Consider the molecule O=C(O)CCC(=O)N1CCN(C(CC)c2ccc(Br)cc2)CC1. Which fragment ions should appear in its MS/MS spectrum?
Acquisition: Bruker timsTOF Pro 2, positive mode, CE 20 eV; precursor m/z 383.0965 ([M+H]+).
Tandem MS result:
TALL, > 30 % at m/z 169.098 [C8H13N2O2+],187.108 [C8H15N2O3+],196.996 [C9H10Br+].
MEDIUM, 5–30 % at m/z 168.965 [C7H6Br+],383.097 [C17H24BrN2O3+].
SHORT, ≤ 5 % at m/z 87.092 [C4H11N2+].
Collision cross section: 181.0
